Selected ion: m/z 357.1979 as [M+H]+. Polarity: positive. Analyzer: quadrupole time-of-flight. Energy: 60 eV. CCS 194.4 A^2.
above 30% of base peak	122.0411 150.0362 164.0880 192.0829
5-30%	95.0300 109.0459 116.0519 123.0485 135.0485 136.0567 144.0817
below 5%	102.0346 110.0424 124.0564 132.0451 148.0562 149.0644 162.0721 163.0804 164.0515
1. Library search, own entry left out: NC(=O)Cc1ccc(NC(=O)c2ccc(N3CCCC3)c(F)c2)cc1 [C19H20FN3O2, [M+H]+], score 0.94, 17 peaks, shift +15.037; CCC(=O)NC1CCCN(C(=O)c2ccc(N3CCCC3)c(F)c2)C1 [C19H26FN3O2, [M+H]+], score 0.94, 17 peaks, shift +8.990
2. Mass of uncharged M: 356.1900
3. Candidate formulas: C12H27F2N6O2P (+1.4 ppm), C18H26F2N2O3 (-1.5 ppm), C21H25FN2O2 (+1.7 ppm); 51 CHNOPSFCl formulas within 10 ppm
4. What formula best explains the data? C21H25FN2O2
5. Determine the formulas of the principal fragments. 192.0829 C11H11FNO+, 164.0880 C10H11FN+, 150.0362 C8H5FNO+, 123.0485 C7H6FN+, 122.0411 C7H5FN+
6. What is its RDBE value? 10
7. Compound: 3-fluoro-N-[4-(4-hydroxybutyl)phenyl]-4-(pyrrolidin-1-yl)benzamide
8. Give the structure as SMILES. O=C(Nc1ccc(CCCCO)cc1)c1ccc(N2CCCC2)c(F)c1
